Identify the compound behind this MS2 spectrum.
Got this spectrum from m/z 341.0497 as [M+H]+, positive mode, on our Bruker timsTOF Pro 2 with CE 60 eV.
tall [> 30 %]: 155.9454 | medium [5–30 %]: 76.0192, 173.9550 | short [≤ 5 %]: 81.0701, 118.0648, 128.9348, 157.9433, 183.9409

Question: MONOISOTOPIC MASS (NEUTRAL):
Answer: 340.0423
Question: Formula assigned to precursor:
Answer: C14H18BrN2O3+
Question: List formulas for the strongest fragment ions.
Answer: 155.9454 C5H3BrN+, 76.0192 C5H2N+
Question: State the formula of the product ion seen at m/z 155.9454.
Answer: C5H3BrN+
Question: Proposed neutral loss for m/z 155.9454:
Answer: C9H15NO3
Question: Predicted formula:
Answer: C14H17BrN2O3
Question: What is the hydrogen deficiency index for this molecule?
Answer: 7
Question: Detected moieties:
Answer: carboxylic acid, amide, pyridine, piperidine, aryl bromide
Question: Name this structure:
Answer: 3-[1-(5-bromopyridine-2-carbonyl)piperidin-2-yl]propanoic acid
Question: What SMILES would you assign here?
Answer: O=C(O)CCC1CCCCN1C(=O)c1ccc(Br)cn1
